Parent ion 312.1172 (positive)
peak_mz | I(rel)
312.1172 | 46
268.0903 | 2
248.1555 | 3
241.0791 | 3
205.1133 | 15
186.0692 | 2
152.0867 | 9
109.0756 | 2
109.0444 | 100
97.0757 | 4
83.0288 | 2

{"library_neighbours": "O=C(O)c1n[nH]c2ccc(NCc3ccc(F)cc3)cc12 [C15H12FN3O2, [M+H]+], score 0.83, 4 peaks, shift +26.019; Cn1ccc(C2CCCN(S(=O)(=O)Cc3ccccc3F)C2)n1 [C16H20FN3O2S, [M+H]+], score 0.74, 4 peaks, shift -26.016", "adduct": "[M+H]+", "formula": "C14H18FN3O2S", "fragments": "109.0444 C7H6F+; 97.0757 C5H9N2+", "diagnostic_ions": "109.0444 = fluorobenzyl", "smiles": "Cc1cc(C)n(CCNS(=O)(=O)Cc2cccc(F)c2)n1", "instrument": "Orbitrap ID-X", "collision_energy": "stepped or merged NCE 20/30/45/60"}
